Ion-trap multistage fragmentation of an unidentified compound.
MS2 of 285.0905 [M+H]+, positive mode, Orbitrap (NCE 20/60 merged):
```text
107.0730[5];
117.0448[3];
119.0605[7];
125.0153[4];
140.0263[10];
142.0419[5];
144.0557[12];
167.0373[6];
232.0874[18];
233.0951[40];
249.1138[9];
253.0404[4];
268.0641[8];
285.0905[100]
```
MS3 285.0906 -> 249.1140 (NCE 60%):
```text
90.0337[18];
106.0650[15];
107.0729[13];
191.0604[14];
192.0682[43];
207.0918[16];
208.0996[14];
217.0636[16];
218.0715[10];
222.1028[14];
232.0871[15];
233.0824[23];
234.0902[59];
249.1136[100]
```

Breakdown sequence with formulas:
C15H14ClN4+ -(ClH)-> C15H13N4+
1. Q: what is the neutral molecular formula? C15H13ClN4
2. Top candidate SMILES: Cc1ccc(Nc2nc(N)c3ccccc3n2)cc1Cl
3. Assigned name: RPW-24
